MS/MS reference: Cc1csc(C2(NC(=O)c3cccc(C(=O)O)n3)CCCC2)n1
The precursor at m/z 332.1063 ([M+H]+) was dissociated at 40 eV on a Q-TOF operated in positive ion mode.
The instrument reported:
(100.022 15) <C4H6NS+>;(112.022 4) <C5H6NS+>;(138.038 5) <C7H8NS+>;(151.046 2) <C8H9NS+>;(164.053 3) <C9H10NS+>;(166.069 100) <C9H12NS+>
